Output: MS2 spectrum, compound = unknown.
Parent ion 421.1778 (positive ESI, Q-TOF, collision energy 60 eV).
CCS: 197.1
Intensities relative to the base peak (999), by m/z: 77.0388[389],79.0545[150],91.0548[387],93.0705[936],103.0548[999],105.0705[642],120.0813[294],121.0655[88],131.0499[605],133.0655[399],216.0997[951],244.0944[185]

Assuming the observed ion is [M+H]+, M is 421.1778 - 1.0073 = 420.1705 Da.
170 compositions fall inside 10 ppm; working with C19H27F3N2O3S (+2.6 ppm; RDBE 6).
Fragment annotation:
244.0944 C12H13F3NO+, loss of C7H15NO2S
216.0997 C11H13F3N+, loss of C8H15NO3S
120.0813 C8H10N+, loss of C11H18F3NO3S
79.0545 C6H7+, loss of C13H21F3N2O3S
77.0388 C6H5+, loss of C13H23F3N2O3S; phenyl
What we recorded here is N-cyclohexyl-3,4-dimethyl-5-(methylsulfamoyl)-N-(3,3,3-trifluoropropyl)benzamide, with formula C19H27F3N2O3S and SMILES C1CCC(N(CCC(F)(F)F)C(=O)c2cc(C)c(C)c(S(=O)(=O)NC)c2)CC1.
